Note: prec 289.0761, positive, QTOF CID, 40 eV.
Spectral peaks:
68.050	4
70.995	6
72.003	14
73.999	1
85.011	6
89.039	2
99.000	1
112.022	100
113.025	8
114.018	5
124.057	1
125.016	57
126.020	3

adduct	[M+H]+
neutral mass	288.0681
precursor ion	C13H13N4O2S+
fragments	112.022 C5H6NS+
formula	C13H12N4O2S
groups	nitrile; thiazole; pyrimidine
smiles	c1(=O)c(C#N)cn(C2CC2)c(=O)n1Cc1nc(C)cs1
